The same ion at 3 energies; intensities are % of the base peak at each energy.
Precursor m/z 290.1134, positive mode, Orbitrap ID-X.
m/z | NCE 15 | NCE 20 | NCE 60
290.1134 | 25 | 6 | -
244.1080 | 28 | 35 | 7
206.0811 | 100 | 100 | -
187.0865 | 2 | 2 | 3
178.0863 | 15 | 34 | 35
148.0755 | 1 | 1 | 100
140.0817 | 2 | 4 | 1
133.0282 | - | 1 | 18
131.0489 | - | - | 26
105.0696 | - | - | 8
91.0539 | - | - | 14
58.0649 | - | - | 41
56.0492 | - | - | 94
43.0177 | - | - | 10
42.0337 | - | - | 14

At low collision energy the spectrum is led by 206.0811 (C11H12NO3+); at high energy, 148.0755 (C9H10NO+) takes over.
1. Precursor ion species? [M+H]+
2. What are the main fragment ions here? 244.1080 C13H14N3O2+; 206.0811 C11H12NO3+; 178.0863 C10H12NO2+; 148.0755 C9H10NO+; 133.0282 C8H5O2+; 131.0489 C9H7O+; 91.0539 C7H7+; 58.0649 C3H8N+
3. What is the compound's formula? C14H15N3O4
4. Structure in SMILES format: O=C(O)C1c2ccccc2OCCN1Cc1noc(C)n1
